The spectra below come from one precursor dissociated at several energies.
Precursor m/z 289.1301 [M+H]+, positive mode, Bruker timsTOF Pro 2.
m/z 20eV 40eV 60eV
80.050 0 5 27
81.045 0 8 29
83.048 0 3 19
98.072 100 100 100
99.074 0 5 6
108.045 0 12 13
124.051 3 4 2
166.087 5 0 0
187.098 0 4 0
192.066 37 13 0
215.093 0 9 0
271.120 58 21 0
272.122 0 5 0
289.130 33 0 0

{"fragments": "271.120 C14H15N4O2+, 192.066 C10H10NO3+, 108.045 C6H6NO+, 98.072 C4H8N3+, 81.045 C4H5N2+, 80.050 C5H6N+", "formula": "C14H16N4O3", "smiles": "CCC(=O)Nc1ccc(O)c(C(=O)Nc2ccn(C)n2)c1"}
